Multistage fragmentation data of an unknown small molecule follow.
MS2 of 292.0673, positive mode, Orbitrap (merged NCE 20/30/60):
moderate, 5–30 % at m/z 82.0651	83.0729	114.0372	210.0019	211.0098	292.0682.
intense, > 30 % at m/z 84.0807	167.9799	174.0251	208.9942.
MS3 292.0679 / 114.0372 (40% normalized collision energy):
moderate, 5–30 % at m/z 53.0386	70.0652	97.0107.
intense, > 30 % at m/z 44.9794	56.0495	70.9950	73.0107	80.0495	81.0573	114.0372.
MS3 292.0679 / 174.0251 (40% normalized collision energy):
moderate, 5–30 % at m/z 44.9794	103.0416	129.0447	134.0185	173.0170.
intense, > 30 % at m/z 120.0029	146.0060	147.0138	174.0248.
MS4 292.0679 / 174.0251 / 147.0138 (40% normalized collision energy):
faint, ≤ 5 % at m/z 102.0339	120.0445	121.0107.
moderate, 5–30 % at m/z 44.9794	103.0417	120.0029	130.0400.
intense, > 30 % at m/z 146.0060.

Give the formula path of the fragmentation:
C14H15ClN3S+, minus C5H9ClN gives C9H6N2S+, minus CHN gives C8H5NS+
PRECURSOR_TYPE: [M+H]+
What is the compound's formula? C14H14ClN3S
Name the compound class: Azoles / Thiazoles
Which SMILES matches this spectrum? Clc1ccc(-c2csc(NN=C3CCCC3)n2)cc1
Compound: CPTH2
